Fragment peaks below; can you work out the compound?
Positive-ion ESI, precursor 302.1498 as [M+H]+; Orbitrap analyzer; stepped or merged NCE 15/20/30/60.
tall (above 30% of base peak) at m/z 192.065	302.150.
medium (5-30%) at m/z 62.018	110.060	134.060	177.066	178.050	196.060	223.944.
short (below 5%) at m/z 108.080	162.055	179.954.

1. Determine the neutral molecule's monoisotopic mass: 301.1426
2. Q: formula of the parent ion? C16H20N3O3+
3. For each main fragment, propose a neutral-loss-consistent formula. 192.065 C10H10NO3+, 134.060 C8H8NO+, 110.060 C6H8NO+
4. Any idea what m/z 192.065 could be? C10H10NO3+
5. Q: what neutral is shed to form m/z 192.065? C6H10N2
6. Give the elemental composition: C16H19N3O3
7. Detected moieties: amide; methoxy; pyridine
8. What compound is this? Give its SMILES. c1cccn1CCNC(=O)c1c(OC)cc(=O)n2c1CCC2
